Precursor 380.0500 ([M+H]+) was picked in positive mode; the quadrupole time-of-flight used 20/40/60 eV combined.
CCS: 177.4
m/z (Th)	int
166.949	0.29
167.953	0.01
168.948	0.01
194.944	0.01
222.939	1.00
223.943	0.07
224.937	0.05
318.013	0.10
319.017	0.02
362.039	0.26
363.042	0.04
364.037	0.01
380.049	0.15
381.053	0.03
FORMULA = C17H18BrNO4
NAME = 3-[1-(7-bromo-1-benzofuran-2-carbonyl)piperidin-3-yl]propanoic acid
SMILES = c1c(C(=O)N2CCCC(CCC(=O)O)C2)oc2c(Br)cccc12
